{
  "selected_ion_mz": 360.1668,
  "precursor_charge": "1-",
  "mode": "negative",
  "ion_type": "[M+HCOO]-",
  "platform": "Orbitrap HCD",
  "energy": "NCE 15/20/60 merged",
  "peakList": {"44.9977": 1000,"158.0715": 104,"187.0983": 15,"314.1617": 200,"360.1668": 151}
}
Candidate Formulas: C11H22ClN9 (-0.2 ppm), C15H25NO6 (+1.3 ppm), C16H29NOS2 (-1.5 ppm), C16H21N5O2 (-2.9 ppm), C9H26N5O5P (+4.6 ppm); 13 CHNOPSFCl formulas within 5 ppm
Formula: C16H21N5O2
Smiles: Cn1nccc1-c1ccc(CNC(=O)NC2CCOCC2)cn1
